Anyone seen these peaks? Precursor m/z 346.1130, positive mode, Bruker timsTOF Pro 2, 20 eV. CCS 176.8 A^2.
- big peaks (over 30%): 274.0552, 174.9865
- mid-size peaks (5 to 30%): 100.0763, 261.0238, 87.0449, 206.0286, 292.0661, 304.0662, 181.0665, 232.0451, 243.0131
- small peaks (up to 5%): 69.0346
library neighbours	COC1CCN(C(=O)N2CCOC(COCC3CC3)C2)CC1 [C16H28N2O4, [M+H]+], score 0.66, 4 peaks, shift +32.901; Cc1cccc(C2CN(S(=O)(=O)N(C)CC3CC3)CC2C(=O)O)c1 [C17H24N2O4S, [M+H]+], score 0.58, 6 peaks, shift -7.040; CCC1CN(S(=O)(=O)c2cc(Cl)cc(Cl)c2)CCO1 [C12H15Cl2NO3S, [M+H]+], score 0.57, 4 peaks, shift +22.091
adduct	[M+H]+
neutral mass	345.1046
formula	C15H20FNO5S
smiles	O=S(=O)(c1ccc(OCCCC(=O)O)c(F)c1)N(C)C1CCC1
name	4-{4-[cyclobutyl(methyl)sulfamoyl]-2-fluorophenoxy}butanoic acid
